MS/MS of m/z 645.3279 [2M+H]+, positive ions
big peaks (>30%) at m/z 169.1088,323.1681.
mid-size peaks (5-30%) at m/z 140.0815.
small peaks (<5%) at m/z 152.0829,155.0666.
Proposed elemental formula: C16H20F2N4O. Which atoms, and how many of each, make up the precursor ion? C32H41F4N8O2+. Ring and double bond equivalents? 8. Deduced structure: CC(C)(NCc1nnc2n1CCOCC2)c1ccc(F)c(F)c1. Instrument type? Bruker timsTOF Pro 2. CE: 40 eV. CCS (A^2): 235.7.
